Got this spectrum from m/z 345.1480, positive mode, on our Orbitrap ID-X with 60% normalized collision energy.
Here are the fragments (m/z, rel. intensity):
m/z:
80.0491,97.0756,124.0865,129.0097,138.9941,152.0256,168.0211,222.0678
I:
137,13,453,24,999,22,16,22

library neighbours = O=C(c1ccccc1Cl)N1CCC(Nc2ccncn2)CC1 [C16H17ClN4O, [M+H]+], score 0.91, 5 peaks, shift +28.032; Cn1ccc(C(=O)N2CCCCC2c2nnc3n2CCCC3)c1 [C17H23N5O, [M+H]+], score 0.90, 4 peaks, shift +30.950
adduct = [M+H]+
candidate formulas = C18H21ClN4O (+1.0 ppm), C18H20F4O2 (+2.3 ppm), C17H26Cl2N2O (-4.3 ppm); 36 CHNOPSFCl formulas within 5 ppm
formula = C18H21ClN4O
fragments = 138.9941 C7H4ClO+, 124.0865 C6H10N3+, 80.0491 C5H6N+
smiles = C(=O)(c1cccc(Cl)c1)N1CCC(N(C)c2cc(C)ncn2)CC1
